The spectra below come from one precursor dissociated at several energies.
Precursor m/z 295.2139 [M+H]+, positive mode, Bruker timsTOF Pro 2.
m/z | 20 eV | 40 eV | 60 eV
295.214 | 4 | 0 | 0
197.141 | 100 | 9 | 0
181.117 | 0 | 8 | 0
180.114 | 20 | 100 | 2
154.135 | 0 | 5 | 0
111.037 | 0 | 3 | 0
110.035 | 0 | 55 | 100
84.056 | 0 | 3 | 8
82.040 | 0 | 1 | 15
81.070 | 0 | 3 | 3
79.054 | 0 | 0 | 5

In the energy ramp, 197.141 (C9H17N4O+) starts as the base peak and 110.035 (C4H4N3O+) ends as it.
Write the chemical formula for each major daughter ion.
197.141 C9H17N4O+, 180.114 C9H14N3O+, 110.035 C4H4N3O+, 82.040 C3H4N3+
Assigned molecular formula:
C15H26N4O2
Elucidated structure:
CC(C)CCn1ccc(NC(=O)NC2(C)CCOCC2)n1
